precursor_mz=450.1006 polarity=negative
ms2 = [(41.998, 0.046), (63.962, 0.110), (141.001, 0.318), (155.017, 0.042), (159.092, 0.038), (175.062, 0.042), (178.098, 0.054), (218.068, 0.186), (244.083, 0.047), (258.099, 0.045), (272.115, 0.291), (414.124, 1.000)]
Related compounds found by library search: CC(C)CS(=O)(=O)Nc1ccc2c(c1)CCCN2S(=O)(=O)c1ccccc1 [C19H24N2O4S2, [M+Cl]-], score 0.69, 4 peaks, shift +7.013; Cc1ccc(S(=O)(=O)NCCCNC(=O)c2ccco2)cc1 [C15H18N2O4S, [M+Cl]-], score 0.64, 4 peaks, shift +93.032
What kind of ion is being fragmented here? [M+Cl]-
Exact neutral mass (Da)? 415.1314
Formulas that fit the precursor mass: C19H21N5O4S (-0.5 ppm), C16H27F2NO5S2 (+3.2 ppm), C16H19F6N3O3 (-4.5 ppm); 88 CHNOPSFCl formulas within 5 ppm
Candidate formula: C19H21N5O4S
Key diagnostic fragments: 41.998 = cyanate
What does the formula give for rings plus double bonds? 12
Proposed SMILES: CCC(CS(=O)(=O)c1ccccc1)NC(=O)c1cnn(-c2ccc(=O)[nH]n2)c1C
Identify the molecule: N-[1-(benzenesulfonyl)butan-2-yl]-5-methyl-1-(6-oxo-1,6-dihydropyridazin-3-yl)-1H-pyrazole-4-carboxamide
MS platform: Orbitrap ID-X, MSn scans merged into one pseudo-MS2
Collision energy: NCE 15/20/40/60 merged
